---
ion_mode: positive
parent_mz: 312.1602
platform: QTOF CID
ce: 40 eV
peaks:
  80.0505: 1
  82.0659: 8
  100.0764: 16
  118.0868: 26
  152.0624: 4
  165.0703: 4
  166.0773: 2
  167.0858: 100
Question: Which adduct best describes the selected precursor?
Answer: [M+H]+
Question: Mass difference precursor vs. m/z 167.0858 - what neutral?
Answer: C6H11NO3
Question: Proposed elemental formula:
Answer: C19H21NO3
Question: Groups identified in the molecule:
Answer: amide, alcohol, benzene ring, pyrrolidine
Question: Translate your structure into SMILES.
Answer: O=C(Cc1ccc(-c2ccccc2)cc1)N1CC(O)CC1CO
